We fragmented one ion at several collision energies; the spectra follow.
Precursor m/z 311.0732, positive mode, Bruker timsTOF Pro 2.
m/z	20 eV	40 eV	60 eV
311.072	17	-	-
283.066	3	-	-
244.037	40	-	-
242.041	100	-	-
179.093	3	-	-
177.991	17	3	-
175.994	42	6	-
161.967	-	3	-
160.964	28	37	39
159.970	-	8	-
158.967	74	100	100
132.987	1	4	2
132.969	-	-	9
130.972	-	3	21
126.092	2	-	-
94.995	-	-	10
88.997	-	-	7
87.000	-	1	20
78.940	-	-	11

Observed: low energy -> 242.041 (C11H13ClNOS+) base peak; high energy -> 158.967 (C6H4ClOS+) base peak.
Question: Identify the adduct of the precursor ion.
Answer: [M+H]+
Question: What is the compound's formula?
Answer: C13H15ClN4OS
Question: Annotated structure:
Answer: Cc1csc(C(=O)NC2CC(Cn3ccnn3)C2)c1Cl
